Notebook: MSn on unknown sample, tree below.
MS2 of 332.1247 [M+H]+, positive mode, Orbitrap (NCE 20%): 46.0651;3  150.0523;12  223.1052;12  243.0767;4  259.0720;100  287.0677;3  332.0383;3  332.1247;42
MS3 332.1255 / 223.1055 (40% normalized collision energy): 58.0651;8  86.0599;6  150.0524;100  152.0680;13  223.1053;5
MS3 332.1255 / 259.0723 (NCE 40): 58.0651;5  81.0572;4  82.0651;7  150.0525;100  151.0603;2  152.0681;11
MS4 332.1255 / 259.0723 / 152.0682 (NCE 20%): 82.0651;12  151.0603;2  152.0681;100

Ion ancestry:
C11H21F3N3O3S+, minus C2H7NO2S gives C9H14F3N2O+
C11H21F3N3O3S+, minus C3H7NO gives C8H14F3N2O2S+, minus C2H5NO2S gives C6H9F3N+
formula	C11H20F3N3O3S
smiles	CCNC(=O)CN1CC(C(F)(F)F)C(S(=O)(=O)N(C)C)C1
